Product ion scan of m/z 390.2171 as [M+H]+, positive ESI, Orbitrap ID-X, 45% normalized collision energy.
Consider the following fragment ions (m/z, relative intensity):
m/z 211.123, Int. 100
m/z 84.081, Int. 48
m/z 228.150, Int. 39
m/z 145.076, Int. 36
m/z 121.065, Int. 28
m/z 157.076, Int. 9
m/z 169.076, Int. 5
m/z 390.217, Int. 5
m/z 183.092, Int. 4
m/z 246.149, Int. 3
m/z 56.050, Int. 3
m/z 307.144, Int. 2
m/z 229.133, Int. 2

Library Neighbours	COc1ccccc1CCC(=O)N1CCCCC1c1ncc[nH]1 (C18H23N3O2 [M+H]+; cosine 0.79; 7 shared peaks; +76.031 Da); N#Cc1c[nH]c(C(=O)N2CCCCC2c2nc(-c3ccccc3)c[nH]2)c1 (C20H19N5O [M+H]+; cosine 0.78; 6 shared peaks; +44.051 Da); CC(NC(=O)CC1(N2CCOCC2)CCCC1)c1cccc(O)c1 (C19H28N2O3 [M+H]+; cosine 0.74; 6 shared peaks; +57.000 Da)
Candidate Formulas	C19H28ClN7 (+0.9 ppm), C24H27N3O2 (-1.3 ppm), C16H29ClFN7O (-2.0 ppm), C11H32ClN9O2S (+2.6 ppm); 31 CHNOPSFCl formulas within 5 ppm
Formula	C24H27N3O2
Fragments	228.150 C14H18N3+, 211.123 C14H15N2+, 84.081 C5H10N+
Groups	amide; methoxy; secondary amine; benzene ring; pyridine; piperidine
Smiles	c1(OC)ccc(CCC(=O)N(c2nccc3ccccc23)C2CCCNC2)cc1
Name	R-IMPP
